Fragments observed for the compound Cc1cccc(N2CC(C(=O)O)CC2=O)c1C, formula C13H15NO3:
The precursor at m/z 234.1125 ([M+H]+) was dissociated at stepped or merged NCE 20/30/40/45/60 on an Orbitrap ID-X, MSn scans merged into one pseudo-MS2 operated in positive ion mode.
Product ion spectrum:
134.0963	999
105.0698	606
103.0542	333
234.1125	304
79.0541	243
77.0385	226
95.0491	176
51.0229	149
91.0541	149
188.1069	88
107.0854	83
65.0385	83
121.0885	64
158.0963	56
106.0776	55
106.0650	52
